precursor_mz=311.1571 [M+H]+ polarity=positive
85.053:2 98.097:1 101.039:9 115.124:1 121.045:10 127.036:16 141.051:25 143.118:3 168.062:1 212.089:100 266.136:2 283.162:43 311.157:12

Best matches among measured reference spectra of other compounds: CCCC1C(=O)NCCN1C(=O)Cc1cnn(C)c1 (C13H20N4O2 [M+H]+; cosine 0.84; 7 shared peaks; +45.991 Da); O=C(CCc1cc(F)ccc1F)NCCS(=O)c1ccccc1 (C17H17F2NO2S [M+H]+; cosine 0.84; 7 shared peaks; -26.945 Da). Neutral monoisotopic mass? 310.1493. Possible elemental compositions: C11H26N4O2S2 (+0.3 ppm), C11H18N8O3 (-1.2 ppm), C16H20F2N2O2 (+1.7 ppm), C10H23ClN6O3 (-7.1 ppm); 28 CHNOPSFCl formulas within 10 ppm. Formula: C16H20F2N2O2. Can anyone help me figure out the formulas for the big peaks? 283.162 C15H21F2N2O+, 212.089 C11H12F2NO+, 141.051 C8H7F2+. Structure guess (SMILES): N1CCN(C(=O)CCc2cc(F)ccc2F)C(C(C)C)C1=O. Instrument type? Bruker timsTOF Pro 2. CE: stepped 20/40/60 eV. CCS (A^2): 167.3.
